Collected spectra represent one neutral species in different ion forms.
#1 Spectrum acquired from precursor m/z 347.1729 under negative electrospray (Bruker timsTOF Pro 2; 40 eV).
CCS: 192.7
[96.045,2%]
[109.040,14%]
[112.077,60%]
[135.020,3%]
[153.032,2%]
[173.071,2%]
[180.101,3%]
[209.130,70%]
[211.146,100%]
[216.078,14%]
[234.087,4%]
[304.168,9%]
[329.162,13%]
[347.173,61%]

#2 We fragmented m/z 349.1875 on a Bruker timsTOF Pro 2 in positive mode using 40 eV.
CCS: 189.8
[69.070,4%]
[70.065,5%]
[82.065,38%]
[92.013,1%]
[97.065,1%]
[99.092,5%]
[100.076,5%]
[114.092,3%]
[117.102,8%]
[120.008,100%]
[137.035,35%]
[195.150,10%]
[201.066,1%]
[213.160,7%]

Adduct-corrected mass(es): 348.1802 from 347.1729 as [M-H]-; 348.1802 from 349.1875 as [M+H]+.
Q: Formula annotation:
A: C17H24N4O4
Q: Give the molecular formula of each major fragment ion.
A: from the [M-H]- precursor, 216.078 C11H10N3O2-; 211.146 C11H19N2O2-; 209.130 C11H17N2O2-; 112.077 C6H10NO-; 109.040 C5H5N2O-
Q: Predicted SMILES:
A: NC(=O)c1cc(C(=O)N2CCC(NC(=O)C3CCCC3)C(O)C2)c[nH]1
Q: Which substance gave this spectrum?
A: rac-4-[(3R,4R)-4-cyclopentaneamido-3-hydroxypiperidine-1-carbonyl]-1H-pyrrole-2-carboxamide
